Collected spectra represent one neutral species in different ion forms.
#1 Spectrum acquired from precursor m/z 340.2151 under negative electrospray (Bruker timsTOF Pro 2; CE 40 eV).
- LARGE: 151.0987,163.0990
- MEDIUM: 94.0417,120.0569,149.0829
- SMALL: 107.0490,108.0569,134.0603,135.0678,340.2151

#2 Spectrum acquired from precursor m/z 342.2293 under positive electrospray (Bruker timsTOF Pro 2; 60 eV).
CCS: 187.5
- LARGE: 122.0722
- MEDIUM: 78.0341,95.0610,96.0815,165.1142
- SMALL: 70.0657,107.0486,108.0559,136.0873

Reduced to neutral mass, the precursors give 341.2224 from 340.2151 as [M-H]-, 341.2220 from 342.2293 as [M+H]+.
{"formula": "C19H27N5O", "fragments": "from the [M-H]- precursor, 163.0990 C8H11N4-, 151.0987 C7H11N4-, 149.0829 C7H9N4-, 120.0569 C6H6N3-, 94.0417 C4H4N3-", "smiles": "CC(C)N(Cc1ccccc1)C(=O)CN1CCC(c2nnc[nH]2)CC1", "name": "N-benzyl-N-(propan-2-yl)-2-[4-(4H-1,2,4-triazol-3-yl)piperidin-1-yl]acetamide"}
